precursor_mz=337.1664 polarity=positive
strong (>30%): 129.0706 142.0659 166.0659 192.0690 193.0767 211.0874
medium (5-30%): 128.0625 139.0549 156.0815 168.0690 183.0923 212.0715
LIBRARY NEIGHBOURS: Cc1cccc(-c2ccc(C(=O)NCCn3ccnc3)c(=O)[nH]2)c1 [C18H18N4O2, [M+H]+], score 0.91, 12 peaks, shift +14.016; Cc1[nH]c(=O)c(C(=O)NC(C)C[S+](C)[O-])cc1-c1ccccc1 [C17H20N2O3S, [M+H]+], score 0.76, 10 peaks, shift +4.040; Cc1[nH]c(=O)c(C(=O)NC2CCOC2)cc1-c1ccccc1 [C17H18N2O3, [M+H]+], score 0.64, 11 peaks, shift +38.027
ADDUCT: [M+H]+
CANDIDATE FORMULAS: C12H25F4N2O2P (+0.4 ppm), C19H20N4O2 (+1.5 ppm), C14H26FN2O4P (-6.8 ppm), C10H23F3N4O5 (-8.7 ppm); 44 CHNOPSFCl formulas within 10 ppm
FORMULA: C19H20N4O2
FRAGMENTS: 211.0874 C13H11N2O+; 193.0767 C13H9N2+; 166.0659 C12H8N+
SMILES: Cc1cccc(-c2ccc(C(=O)NC(C)Cn3ccnc3)c(=O)[nH]2)c1
INSTRUMENT: Bruker timsTOF Pro 2
COLLISION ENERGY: 60 eV
CCS: 189.3
